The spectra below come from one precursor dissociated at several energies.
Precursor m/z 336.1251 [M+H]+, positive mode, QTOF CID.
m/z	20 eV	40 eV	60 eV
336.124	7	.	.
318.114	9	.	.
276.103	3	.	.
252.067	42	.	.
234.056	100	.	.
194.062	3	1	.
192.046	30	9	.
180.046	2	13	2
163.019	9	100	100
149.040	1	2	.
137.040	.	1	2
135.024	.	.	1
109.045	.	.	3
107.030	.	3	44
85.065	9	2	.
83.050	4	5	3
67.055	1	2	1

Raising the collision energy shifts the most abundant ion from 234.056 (C12H9FNO3+) to 163.019 (C9H4FO2+).
Formula:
C17H18FNO5
Write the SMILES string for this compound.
O=C(O)CCN(C(=O)c1cc2cc(F)ccc2o1)C1CCOCC1
